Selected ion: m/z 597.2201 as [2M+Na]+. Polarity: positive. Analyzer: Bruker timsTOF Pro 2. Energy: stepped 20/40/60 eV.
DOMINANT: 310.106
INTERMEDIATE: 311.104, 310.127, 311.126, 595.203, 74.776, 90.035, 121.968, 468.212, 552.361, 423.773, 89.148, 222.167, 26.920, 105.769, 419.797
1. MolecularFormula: C16H17NO4
2. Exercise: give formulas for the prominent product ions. 90.035 C6H4N+
3. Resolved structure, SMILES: O=C(CC1OC(=O)c2ccccc21)NC1COC2(CC2)C1
4. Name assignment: N-{4-oxaspiro[2.4]heptan-6-yl}-2-(3-oxo-1,3-dihydro-2-benzofuran-1-yl)acetamide
